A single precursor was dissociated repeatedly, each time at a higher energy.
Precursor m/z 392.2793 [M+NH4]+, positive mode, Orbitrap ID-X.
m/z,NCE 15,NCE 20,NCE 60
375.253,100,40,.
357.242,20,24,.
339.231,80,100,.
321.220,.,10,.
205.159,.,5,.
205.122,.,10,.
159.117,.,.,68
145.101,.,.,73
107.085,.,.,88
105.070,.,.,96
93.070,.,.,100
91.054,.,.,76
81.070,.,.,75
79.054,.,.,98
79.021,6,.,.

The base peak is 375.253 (C23H35O4+) when the collision energy is low and 93.070 (C7H9+) when it is high.
Fragment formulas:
375.253 C23H35O4+, 357.242 C23H33O3+, 339.231 C23H31O2+, 321.220 C23H29O+, 159.117 C12H15+, 145.101 C11H13+, 107.085 C8H11+, 105.070 C8H9+
Composition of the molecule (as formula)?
C23H34O4
Structural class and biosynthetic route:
Terpenoids; Steroids
Name:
Uzarigenin
Which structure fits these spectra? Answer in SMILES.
CC12CCC(O)CC1CCC1C2CCC2(C)C(C3=CC(=O)OC3)CCC12O
In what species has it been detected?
Asclepias curassavica, Calotropis procera, Nerium oleander, Digitalis lanata and others
